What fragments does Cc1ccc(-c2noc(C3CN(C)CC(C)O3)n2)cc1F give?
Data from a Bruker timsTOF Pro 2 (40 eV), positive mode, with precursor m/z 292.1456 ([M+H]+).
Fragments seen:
peak_mz | INTENSITY | assignment
:-: | :-: | :-:
70.066 | 0.050 | C4H8N+
81.058 | 0.035 | C5H7N+
84.081 | 0.121 | C5H10N+
86.097 | 1.000 | C5H12N+
96.081 | 0.059 | C6H10N+
109.045 | 0.070 | C7H6F+
114.092 | 0.690 | C6H12NO+
136.056 | 0.089 | 
149.052 | 0.037 | C8H6FN2+
151.067 | 0.040 | C8H8FN2+
177.047 | 0.077 | C9H6FN2O+
CCS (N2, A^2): 177.4
